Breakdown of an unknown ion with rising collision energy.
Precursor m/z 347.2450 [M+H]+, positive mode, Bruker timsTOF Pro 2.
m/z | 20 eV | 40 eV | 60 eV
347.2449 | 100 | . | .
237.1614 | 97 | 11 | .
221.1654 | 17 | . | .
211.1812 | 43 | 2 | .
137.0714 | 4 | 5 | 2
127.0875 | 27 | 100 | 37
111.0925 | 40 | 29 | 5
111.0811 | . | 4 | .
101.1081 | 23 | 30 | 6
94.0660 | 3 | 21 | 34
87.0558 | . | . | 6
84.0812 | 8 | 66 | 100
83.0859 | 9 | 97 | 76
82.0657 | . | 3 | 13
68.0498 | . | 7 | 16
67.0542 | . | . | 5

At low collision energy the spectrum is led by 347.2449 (C19H31N4O2+); at high energy, 84.0812 (C5H10N+) takes over.
1. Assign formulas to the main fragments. 237.1614 C13H21N2O2+, 221.1654 C13H21N2O+, 211.1812 C12H23N2O+, 127.0875 C6H11N2O+, 111.0925 C6H11N2+, 101.1081 C5H13N2+, 94.0660 C6H8N+, 84.0812 C5H10N+
2. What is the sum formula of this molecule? C19H30N4O2
3. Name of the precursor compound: 1-(1-cyclohexanecarbonylpiperidin-4-yl)-3-[2-(1H-pyrrol-1-yl)ethyl]urea
4. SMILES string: O=C(NCCn1cccc1)NC1CCN(C(=O)C2CCCCC2)CC1
